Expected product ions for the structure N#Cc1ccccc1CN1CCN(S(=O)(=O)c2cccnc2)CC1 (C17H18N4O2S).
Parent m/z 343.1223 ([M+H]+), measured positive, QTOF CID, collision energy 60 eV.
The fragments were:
<peak mz="83.061" i="31"/>
<peak mz="84.068" i="26"/>
<peak mz="89.039" i="147"/>
<peak mz="116.050" i="1000"/>
<peak mz="143.061" i="112"/>
<peak mz="145.076" i="26"/>
<peak mz="156.068" i="31"/>
<peak mz="159.092" i="135"/>
CCS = 180.2
